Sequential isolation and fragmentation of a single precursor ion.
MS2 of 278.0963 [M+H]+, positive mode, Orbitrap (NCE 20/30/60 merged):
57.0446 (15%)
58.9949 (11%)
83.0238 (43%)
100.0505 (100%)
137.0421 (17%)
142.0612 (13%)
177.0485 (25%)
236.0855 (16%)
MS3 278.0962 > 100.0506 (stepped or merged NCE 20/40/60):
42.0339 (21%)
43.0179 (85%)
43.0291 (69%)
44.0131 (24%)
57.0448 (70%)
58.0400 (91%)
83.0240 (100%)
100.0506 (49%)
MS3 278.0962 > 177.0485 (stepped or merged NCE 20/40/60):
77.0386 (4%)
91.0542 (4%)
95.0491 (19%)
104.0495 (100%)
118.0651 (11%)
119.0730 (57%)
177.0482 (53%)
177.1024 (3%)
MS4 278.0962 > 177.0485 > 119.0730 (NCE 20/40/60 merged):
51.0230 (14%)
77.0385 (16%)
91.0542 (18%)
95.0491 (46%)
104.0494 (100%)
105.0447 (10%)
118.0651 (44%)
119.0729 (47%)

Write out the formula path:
C13H16N3O2S+ -(C10H10OS)-> C3H6N3O+
C13H16N3O2S+ -(C4H7NO2)-> C9H9N2S+ -(CNS)-> C8H9N+
FORMULA	C13H15N3O2S
SMILES	O=C(C)NC1=NN(C(C)=O)C(C)(c2ccccc2)S1
